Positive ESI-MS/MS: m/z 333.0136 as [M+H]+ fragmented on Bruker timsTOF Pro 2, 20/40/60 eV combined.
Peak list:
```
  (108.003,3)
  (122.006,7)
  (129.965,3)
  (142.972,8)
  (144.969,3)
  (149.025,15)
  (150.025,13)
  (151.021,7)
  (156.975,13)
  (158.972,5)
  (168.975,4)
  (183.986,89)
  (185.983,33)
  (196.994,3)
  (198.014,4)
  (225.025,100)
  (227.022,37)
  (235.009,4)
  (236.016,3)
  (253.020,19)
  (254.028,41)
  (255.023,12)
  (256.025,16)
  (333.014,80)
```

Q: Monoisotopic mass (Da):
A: 332.0056
Q: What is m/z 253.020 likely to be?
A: C11H10ClN2OS+
Q: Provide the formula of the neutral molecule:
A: C12H13ClN2O3S2
Q: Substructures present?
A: amide, benzene ring, thiazole, aryl chloride
Q: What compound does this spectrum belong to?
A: N-(6-chloro-1,3-benzothiazol-2-yl)-2-methanesulfonyl-2-methylpropanamide
Q: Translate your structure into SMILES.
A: CC(C)(C(=O)Nc1nc2ccc(Cl)cc2s1)S(C)(=O)=O
